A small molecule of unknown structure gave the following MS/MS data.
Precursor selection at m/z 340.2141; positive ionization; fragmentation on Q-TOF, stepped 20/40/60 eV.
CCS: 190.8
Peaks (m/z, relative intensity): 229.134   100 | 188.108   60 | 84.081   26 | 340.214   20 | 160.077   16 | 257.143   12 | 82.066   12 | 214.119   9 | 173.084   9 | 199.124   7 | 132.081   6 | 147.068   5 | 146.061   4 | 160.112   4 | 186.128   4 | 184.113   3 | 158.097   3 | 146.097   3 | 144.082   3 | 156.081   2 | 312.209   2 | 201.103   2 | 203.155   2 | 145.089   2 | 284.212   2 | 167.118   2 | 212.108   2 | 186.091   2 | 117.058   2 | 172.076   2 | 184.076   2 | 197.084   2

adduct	[M+H]+
neutral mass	339.2059
diagnostic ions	84.081 = tetrahydropyridinium (piperidine type)
formula	C19H25N5O
rdbe	10
groups	amide; secondary amine; benzene ring; piperidine
smiles	c1cc2c(cc1C)CCCN2C(=O)c1nnn(C2CCNCC2)c1C
